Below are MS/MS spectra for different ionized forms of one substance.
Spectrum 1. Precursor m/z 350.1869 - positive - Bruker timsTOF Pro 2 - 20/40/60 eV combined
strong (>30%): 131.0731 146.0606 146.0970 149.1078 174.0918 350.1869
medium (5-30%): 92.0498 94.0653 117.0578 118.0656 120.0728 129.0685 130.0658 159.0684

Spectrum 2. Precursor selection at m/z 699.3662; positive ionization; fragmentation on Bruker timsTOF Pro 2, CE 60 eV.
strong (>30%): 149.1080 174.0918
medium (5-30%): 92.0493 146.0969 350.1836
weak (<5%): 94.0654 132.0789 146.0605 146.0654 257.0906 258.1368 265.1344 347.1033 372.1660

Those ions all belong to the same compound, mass 349.1796 from 350.1869 as [M+H]+; 349.1795 from 699.3662 as [2M+H]+.
formula	C21H23N3O2
fragments	from the [2M+H]+ precursor, 174.0918 C11H12NO+; 149.1080 C9H13N2+; 146.0969 C10H12N+; 146.0605 C9H8NO+; 92.0493 C6H6N+
smiles	CCOc1cccc2[nH]cc(CC(=O)N(Cc3cccnc3)C3CC3)c12
name	N-cyclopropyl-2-(4-ethoxy-1H-indol-3-yl)-N-[(pyridin-3-yl)methyl]acetamide
